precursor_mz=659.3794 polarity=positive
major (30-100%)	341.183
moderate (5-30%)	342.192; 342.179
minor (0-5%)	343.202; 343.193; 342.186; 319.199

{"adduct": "[2M+Na]+", "formula": "C18H26N2O3", "precursor_ion": "C36H52N4NaO6+", "fragments": "341.183 C18H26N2NaO3+", "instrument": "Bruker timsTOF Pro 2", "collision_energy": "20 eV", "ccs": "252.3"}
